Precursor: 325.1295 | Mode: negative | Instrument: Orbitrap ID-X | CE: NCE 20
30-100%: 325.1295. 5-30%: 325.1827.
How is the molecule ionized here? [M-H]-. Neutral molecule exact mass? 326.1379. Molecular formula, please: C17H18N4O3. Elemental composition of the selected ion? C17H17N4O3-.
